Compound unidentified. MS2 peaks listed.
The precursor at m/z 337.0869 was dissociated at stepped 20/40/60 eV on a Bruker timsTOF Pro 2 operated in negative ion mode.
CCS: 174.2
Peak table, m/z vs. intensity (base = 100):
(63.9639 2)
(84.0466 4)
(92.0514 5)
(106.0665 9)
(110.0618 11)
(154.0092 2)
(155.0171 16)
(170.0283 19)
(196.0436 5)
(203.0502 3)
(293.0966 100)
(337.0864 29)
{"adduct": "[M-H]-", "neutral_mass": "338.0936", "precursor_ion": "C15H17N2O5S-", "fragments": "293.0966 C14H17N2O3S-; 170.0283 C7H8NO2S-; 155.0171 C7H7O2S-; 110.0618 C6H8NO-; 106.0665 C7H8N-", "neutral_losses": "CO2 (carbon dioxide) to 293.0966", "formula": "C15H18N2O5S", "rdbe": "8", "groups": "carboxylic acid, lactam, sulfonamide, benzene ring", "smiles": "O=S(=O)(c1ccc(C(=O)O)c(C)c1)N1CC(N2CCCC2=O)C1"}
